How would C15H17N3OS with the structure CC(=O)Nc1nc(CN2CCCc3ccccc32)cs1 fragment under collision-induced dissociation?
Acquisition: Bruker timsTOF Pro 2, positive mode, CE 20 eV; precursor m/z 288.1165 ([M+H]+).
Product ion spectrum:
Abundant, above 30% of base peak | 155.028, 170.097, 288.117
Less abundant, 5-30% | 113.017, 132.081, 246.106
CCS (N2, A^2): 167.7
